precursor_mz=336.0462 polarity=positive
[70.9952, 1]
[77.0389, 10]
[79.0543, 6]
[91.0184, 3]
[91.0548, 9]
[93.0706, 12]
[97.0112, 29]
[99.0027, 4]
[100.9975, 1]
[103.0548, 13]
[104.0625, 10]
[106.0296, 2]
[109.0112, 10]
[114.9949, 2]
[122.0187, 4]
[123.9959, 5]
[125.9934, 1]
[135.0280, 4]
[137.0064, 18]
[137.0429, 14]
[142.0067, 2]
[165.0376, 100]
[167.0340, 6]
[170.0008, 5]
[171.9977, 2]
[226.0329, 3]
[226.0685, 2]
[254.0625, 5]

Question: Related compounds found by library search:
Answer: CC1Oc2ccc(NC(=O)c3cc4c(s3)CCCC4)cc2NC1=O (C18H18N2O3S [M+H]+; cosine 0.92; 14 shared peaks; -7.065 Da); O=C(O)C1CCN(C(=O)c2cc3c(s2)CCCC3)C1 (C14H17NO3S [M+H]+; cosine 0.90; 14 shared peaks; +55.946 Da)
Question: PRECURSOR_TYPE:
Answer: [M+H]+
Question: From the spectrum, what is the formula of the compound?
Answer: C16H14ClNO3S
Question: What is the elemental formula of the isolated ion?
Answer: C16H15ClNO3S+
Question: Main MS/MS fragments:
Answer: 165.0376 C9H9OS+; 137.0064 C7H5OS+; 97.0112 C5H5S+
Question: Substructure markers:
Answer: 77.0389 = phenyl
Question: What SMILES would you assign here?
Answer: O=C(O)c1ccc(Cl)c(NC(=O)c2cc3c(s2)CCCC3)c1
Question: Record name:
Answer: 4-chloro-3-(4,5,6,7-tetrahydro-1-benzothiophene-2-amido)benzoic acid
Question: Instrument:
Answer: Bruker timsTOF Pro 2
Question: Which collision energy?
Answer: 60 eV
Question: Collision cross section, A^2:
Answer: 178.5
